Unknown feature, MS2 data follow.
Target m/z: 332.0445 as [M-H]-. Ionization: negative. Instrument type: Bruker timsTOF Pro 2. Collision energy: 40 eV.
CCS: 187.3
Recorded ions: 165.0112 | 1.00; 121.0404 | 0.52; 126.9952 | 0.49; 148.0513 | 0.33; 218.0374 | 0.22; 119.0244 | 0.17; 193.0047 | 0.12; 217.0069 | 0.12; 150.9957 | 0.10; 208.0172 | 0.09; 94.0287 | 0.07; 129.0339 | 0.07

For [M-H]- the neutral molecule weighs 332.0445 + 1.0073 = 333.0518.
Against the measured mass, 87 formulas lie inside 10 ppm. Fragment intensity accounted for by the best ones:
C15H12ClN3O4 +0.4 ppm, 100%
C10H9F2N5O6 -0.9 ppm, 100%
C14H12N3O5P +1.0 ppm, 100%
Fragment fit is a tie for C15H12ClN3O4 and C10H9F2N5O6. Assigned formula C15H12ClN3O4 (+0.4 ppm, RDBE 11).
Breaking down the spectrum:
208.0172 C10H7ClNO2-, loss of C5H4N2O2
193.0047 C10H6ClO2-, loss of C5H5N3O2
165.0112 C9H6ClO-, loss of C6H5N3O3
150.9957 C8H4ClO-, loss of C7H7N3O3
148.0513 C7H6N3O-, loss of C8H5ClO3
126.9952 C6H4ClO-, loss of C9H7N3O3
119.0244 C6H3N2O-, loss of C9H8ClNO3
Product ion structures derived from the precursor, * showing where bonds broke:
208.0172 *NC(=O)C1=Cc2cc(Cl)ccc2OC1
193.0047 *C(=O)C1=Cc2cc(Cl)ccc2OC1
165.0112 *C1=Cc2cc(Cl)ccc2OC1
126.9952 *Oc1ccc(Cl)cc1*
Match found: C15H12ClN3O4 / N(C(=O)C1=Cc2cc(Cl)ccc2OC1)c1ccn(CC(=O)O)n1
Alternative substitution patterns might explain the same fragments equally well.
